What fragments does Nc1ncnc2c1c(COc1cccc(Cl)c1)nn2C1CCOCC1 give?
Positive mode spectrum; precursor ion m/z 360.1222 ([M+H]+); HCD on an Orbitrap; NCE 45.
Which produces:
mz = { 83.049, 148.062, 149.069, 150.077, 162.077, 202.109, 232.120, 233.128 };
relInt = { 71, 530, 999, 126, 75, 565, 270, 324 };
